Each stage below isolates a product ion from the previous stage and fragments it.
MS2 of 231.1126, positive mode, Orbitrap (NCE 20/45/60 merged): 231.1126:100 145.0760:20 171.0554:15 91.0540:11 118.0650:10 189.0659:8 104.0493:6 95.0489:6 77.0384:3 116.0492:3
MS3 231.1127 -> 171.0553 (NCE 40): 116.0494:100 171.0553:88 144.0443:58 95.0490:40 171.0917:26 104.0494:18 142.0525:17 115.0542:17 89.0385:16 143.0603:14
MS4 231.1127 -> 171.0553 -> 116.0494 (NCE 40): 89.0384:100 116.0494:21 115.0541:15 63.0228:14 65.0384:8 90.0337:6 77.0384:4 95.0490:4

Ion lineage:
C13H15N2O2+ -(C3H8O)-> C10H7N2O+ -(C2HNO)-> C8H6N+
Adduct: [M+H]+
Formula: C13H14N2O2
Smiles: CC(C)c1c(C(=O)O)cnn1-c1ccccc1
